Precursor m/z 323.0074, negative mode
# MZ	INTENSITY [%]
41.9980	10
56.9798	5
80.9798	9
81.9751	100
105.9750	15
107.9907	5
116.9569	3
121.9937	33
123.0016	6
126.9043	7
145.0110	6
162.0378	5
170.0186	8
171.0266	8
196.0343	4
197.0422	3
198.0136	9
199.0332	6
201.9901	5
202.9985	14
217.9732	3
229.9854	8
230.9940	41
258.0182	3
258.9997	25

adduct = [M-H]-
neutral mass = 324.0158
formula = C14H13ClN2OS2
fragments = 121.9937 C5H2N2S-; 105.9750 C5NS-; 41.9980 CNO-
rdbe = 9
groups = amide; thiophene; aryl chloride
smiles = O=C(NN=Cc1ccc(Cl)s1)c1csc2c1CCCC2
instrument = Orbitrap ID-X
collision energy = NCE 60%
